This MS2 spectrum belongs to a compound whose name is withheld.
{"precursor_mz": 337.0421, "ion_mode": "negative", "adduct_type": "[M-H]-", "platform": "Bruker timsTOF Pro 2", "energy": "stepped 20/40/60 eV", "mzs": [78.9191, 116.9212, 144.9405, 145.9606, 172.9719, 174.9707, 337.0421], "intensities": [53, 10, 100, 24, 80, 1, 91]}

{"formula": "C12H15BrN6O", "smiles": "CCn1ncc(Br)c1C(=O)Nc1cncnc1N(C)C"}
